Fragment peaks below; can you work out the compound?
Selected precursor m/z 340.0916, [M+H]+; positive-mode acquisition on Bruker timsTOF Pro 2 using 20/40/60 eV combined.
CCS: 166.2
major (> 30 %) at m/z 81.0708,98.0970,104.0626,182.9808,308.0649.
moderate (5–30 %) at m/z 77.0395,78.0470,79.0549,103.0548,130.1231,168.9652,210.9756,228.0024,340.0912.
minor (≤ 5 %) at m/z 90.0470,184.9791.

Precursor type [M+H]+; M(neutral) = 340.0916 - 1.0073 = 339.0843 Da.
Elemental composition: C16H22BrNO2, +2.8 ppm, RDBE 6.
Major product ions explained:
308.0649 C15H19BrNO+, loss of methanol (CH4O)
182.9808 C8H8Br+, loss of C8H15NO2
104.0626 C8H8+, loss of C8H15BrNO2
98.0970 C6H12N+, loss of C10H11BrO2
81.0708 C6H9+, loss of C10H14BrNO2
Fragment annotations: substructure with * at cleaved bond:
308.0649 *CC1(CNC(=O)CCc2ccccc2Br)CCC1
182.9808 *CCc1ccccc1Br
104.0626 *CCc1ccccc1*
98.0970 *CC1(CN*)CCC1
Output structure C1CCC1(CNC(=O)CCc1ccccc1Br)COC, formula C16H22BrNO2.
